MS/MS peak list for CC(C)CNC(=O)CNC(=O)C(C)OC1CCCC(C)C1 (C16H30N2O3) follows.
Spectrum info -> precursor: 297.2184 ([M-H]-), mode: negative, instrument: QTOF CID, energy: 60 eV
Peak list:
<pre>
(82.0292,3) <C4H4NO->,
(93.0346,6) <C6H5O->,
(95.0504,41) <C6H7O->,
(109.0662,84) <C7H9O->,
(111.0813,100) <C7H11O->,
(113.0964,3) <C7H13O->,
(127.0865,9) <C6H11N2O->,
(129.1037,21) <C6H13N2O->
</pre>
